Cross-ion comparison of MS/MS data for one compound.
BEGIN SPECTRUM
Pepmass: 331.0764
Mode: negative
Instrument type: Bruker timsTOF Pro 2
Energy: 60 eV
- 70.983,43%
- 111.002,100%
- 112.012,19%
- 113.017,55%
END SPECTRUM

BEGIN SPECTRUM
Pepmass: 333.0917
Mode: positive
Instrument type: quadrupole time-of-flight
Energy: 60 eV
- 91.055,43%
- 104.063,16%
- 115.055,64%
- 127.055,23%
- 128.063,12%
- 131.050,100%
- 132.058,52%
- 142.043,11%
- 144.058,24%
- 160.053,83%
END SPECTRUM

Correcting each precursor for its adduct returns 332.0837 from 331.0764 as [M-H]-, 332.0844 from 333.0917 as [M+H]+.
1. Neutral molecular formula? C16H16N2O4S
2. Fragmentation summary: from the [M+H]+ precursor, 160.053 C10H8O2+; 132.058 C9H8O+; 131.050 C9H7O+; 115.055 C9H7+; 91.055 C7H7+
3. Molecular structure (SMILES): COc1ccccc1C1CC1C(=O)NCc1nc(C(=O)O)cs1
4. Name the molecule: 2-({[2-(2-methoxyphenyl)cyclopropyl]formamido}methyl)-1,3-thiazole-4-carboxylic acid
